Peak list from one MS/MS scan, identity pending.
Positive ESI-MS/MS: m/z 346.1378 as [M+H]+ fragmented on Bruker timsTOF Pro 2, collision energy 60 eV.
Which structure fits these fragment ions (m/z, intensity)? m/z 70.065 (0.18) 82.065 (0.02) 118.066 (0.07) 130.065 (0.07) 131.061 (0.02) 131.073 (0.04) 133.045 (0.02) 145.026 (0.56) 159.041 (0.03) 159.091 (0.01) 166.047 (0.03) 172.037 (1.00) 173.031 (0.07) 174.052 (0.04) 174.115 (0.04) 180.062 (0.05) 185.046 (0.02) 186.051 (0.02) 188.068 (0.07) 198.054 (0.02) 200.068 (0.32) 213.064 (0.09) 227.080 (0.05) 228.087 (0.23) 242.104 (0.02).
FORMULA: C15H18F3N3O3
SMILES: O=C(O)CNC(=O)CN1CCN(c2ccc(C(F)(F)F)cc2)CC1
NAME: 2-(2-{4-[4-(trifluoromethyl)phenyl]piperazin-1-yl}acetamido)acetic acid
